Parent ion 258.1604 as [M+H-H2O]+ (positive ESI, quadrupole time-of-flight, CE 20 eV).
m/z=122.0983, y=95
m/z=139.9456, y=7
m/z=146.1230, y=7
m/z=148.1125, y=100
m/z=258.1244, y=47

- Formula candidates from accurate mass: C15H21N3O2 (+1.1 ppm), C8H21N9S (-1.4 ppm), C12H22FN3O3 (-3.0 ppm), C13H26NO3P (-4.9 ppm), C14H26ClNO2 (-5.5 ppm); 8 CHNOPSFCl formulas within 10 ppm
- So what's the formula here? C15H21N3O2
- Any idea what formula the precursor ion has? C15H20N3O+
- What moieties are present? alcohol, tertiary amine, piperidine, alkyne
- Common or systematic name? 1-(but-2-yn-1-yl)-3-[(3-cyclopropyl-1,2,4-oxadiazol-5-yl)methyl]piperidin-3-ol
- Give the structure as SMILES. CC#CCN1CCCC(O)(Cc2nc(C3CC3)no2)C1
